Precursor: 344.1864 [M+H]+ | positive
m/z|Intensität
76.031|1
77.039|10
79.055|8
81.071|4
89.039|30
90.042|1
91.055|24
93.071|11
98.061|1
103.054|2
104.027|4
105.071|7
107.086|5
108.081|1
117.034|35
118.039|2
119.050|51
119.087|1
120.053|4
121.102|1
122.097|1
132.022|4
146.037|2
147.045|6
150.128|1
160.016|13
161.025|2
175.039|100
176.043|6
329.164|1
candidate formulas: C20H25NO4 (+2.2 ppm), C12H30ClN5O2S (-5.1 ppm), C13H22FN7O3 (+6.7 ppm), C15H31F2NOS2 (-7.0 ppm), C18H24F3NO2 (+9.4 ppm); 37 CHNOPSFCl formulas within 10 ppm
formula: C20H25NO4
fragments: 175.039 C10H7O3+, 119.050 C8H7O+, 117.034 C8H5O+
rdbe: 9
smiles: C1CC2(CCC(O)CC2)CCN1C(=O)c1cc2cccc(OC)c2o1
name: 3-(7-methoxy-1-benzofuran-2-carbonyl)-3-azaspiro[5.5]undecan-9-ol
instrument: Bruker timsTOF Pro 2
collision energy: 60 eV
ccs: 188.3
